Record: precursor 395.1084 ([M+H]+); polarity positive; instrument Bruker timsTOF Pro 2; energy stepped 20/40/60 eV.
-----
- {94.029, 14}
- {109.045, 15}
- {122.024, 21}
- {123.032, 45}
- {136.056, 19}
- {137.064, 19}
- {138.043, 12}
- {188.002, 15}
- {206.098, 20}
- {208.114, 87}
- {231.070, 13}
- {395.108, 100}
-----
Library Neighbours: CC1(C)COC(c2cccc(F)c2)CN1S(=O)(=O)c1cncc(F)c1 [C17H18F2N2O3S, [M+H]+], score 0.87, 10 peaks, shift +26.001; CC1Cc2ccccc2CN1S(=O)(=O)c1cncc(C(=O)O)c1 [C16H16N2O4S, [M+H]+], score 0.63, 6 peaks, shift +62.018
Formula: C18H19FN2O5S
Diagnostic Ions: 109.045 = fluorobenzyl
Rdbe: 10
Groups: carboxylic acid; sulfonamide; benzene ring; pyridine; morpholine; aryl fluoride
Smiles: CC1(C)COC(c2cccc(F)c2)CN1S(=O)(=O)c1cncc(C(=O)O)c1
